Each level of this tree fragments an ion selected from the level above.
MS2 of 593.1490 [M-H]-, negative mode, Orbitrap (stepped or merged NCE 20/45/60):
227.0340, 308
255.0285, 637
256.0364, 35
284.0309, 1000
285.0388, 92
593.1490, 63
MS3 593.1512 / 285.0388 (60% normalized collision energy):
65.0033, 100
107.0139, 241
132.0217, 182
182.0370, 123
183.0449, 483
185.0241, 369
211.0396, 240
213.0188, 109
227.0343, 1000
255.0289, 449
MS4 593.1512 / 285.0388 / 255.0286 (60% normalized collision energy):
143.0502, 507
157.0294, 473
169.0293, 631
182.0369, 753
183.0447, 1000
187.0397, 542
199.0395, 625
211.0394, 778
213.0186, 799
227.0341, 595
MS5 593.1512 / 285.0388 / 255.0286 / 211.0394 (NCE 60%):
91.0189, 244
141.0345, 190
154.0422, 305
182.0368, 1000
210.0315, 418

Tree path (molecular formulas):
C27H29O15-, minus C12H20O9 gives C15H9O6-, minus CH2O gives C14H7O5-, minus CO2 gives C13H7O3-
Deduce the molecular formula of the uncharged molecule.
C27H30O15
Class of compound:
Flavonoids / Flavonoid glycosides
Write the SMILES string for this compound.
CC1OC(OC2C(Oc3cc(O)c4c(=O)c(O)c(-c5ccc(O)cc5)oc4c3)OC(CO)C(O)C2O)C(O)C(O)C1O
What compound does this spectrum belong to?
kaempferol-7-O-hexosyl(1-2)deoxyhexoside
